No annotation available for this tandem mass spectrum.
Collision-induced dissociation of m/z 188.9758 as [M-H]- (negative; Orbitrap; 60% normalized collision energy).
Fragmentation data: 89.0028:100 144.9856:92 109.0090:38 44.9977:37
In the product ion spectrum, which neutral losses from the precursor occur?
CO2 (carbon dioxide) to 144.9856
Anyone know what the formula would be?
C7H4ClFO3
Q: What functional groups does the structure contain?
carboxylic acid, phenol, benzene ring, aryl fluoride, aryl chloride
Structure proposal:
O=C(O)c1cc(F)c(O)c(Cl)c1
Which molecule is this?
3-chloro-5-fluoro-4-hydroxybenzoic acid
